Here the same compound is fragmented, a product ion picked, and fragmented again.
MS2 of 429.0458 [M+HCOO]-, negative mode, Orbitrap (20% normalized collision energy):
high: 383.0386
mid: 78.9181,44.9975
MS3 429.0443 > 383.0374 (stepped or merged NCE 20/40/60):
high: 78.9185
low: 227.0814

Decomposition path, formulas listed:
C20H18BrN2O4- -(CH2O2)-> C19H16BrN2O2-
Q: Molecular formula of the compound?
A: C19H17BrN2O2
Q: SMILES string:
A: O=C(Nc1cc2c3c(c1)CCC(=O)N3CCC2)c1ccccc1Br
